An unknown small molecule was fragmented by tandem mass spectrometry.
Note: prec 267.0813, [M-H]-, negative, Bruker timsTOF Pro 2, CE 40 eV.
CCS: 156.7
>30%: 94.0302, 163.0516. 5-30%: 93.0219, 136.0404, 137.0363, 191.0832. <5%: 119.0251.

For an [M-H]- ion, the uncharged species has mass 267.0813 + 1.0073 = 268.0886 Da.
Elemental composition C12H16N2O3S (+1.5 ppm, RDBE 6), picked from 29 formulas within 10 ppm.
Fragment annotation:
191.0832 C10H11N2O2-, loss of C2H4OS
163.0516 C8H7N2O2-, loss of C4H8OS
137.0363 C6H5N2O2-, loss of C6H10OS
136.0404 C7H6NO2-, loss of C5H9NOS
94.0302 C5H4NO-, loss of C7H11NO2S
93.0219 C5H3NO-, loss of C7H12NO2S
Rough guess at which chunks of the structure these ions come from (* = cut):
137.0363 *N(*)C(=O)c1ncccc1O
94.0302 *c1ncccc1O
93.0219 *c1ncccc1O
The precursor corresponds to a C12H16N2O3S species with structure CC1CN(C(=O)c2ncccc2O)CCS(=O)C1.
